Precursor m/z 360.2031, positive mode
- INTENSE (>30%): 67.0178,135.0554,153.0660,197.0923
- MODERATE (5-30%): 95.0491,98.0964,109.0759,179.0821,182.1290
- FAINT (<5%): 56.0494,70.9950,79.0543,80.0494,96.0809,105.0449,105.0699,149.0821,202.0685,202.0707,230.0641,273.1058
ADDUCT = [M+H]+
CANDIDATE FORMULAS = C17H33Cl2F2N (0.0 ppm), C18H25N5O3 (+0.2 ppm), C11H31ClN7O2P (-2.0 ppm), C10H29N7O5S (+2.0 ppm), C17H29NO7 (+4.0 ppm); 21 CHNOPSFCl formulas within 5 ppm
FORMULA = C18H25N5O3
PRECURSOR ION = C18H26N5O3+
FRAGMENTS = 153.0660 C7H9N2O2+; 135.0554 C7H7N2O+; 67.0178 C4H3O+
SMILES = Cc1noc(C2(C)CCN(C(=O)c3n[nH]c4c3CC(C)OC4C)CC2)n1
INSTRUMENT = Orbitrap ID-X
COLLISION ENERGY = 60% (normalized)
